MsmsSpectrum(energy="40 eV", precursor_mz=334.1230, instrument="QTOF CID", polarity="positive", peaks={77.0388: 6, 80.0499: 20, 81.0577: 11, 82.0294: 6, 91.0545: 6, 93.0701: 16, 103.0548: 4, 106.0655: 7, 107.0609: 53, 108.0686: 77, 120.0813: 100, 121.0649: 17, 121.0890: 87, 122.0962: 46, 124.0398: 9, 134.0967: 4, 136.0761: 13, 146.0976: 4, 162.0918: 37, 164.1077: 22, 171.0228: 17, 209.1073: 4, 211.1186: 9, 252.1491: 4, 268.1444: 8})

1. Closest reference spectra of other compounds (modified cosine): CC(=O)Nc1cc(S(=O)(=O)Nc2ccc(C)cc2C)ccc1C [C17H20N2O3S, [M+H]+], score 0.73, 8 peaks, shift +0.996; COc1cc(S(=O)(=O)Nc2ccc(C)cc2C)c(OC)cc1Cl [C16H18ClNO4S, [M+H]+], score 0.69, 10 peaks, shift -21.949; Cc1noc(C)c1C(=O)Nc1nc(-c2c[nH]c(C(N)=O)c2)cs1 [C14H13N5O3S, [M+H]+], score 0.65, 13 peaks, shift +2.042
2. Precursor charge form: [M+H]+
3. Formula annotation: C16H19N3O3S
4. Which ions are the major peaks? 122.0962 C8H12N+, 121.0890 C8H11N+, 120.0813 C8H10N+, 108.0686 C6H8N2+, 107.0609 C6H7N2+
5. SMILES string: O=S(=O)(Nc1ccc(C)cn1)c1c(C)cc(NC(C)=O)cc1C
6. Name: N-{3,5-dimethyl-4-[(5-methylpyridin-2-yl)sulfamoyl]phenyl}acetamide
